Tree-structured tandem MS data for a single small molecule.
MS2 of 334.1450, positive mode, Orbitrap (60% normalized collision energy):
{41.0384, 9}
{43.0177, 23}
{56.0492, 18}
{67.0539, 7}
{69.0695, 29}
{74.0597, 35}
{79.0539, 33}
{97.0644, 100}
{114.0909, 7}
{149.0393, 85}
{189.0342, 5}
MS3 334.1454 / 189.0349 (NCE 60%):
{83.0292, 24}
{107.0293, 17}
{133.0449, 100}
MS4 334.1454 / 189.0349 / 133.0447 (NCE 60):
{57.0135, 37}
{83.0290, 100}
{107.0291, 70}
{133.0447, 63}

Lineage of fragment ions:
C18H21FNO4+, minus C7H15NO2 gives C11H6FO2+, minus C2O2 gives C9H6F+
{"adduct": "[M+H]+", "formula": "C18H20FNO4", "smiles": "O=C(Cc1coc2cc(F)ccc12)N1CCOC2(CCCOC2)C1", "name": "1-{1,8-dioxa-4-azaspiro[5.5]undecan-4-yl}-2-(6-fluoro-1-benzofuran-3-yl)ethan-1-one"}
